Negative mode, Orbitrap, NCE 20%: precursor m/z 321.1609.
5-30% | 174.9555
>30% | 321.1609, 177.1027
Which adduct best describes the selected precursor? [M-H]-. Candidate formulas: C20H22N2O2 (+0.2 ppm), C10H20F2N8O2 (+1.4 ppm), C12H26N4O4S (+2.2 ppm), C14H28Cl2N4 (-2.9 ppm), C13H19FN8O (+4.9 ppm); 15 CHNOPSFCl formulas within 5 ppm. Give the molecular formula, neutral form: C20H22N2O2. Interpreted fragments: 177.1027 C10H13N2O-. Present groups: amide, lactam, benzene ring. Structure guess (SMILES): Cc1ccc(NC(=O)CN2CC(c3ccccc3)CC2=O)cc1C.
